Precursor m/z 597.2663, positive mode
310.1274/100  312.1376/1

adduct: [2M+Na]+
formula: C14H17N5O2
instrument: Bruker timsTOF Pro 2
collision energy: 40 eV
ccs: 242.3
